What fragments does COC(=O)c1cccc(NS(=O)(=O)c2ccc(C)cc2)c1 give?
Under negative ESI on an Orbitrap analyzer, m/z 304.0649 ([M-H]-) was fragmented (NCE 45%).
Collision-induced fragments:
mz,intensity,formula
107.050,17,C7H7O-
122.024,12,
135.032,11,C7H5NO2-
149.048,72,C8H7NO2-
150.056,100,C8H8NO2-
155.017,14,C7H7O2S-
180.081,18,
181.089,38,
240.102,16,
245.050,18,C13H11NO2S-
277.041,10,C13H11NO4S-
304.064,74,C15H14NO4S-
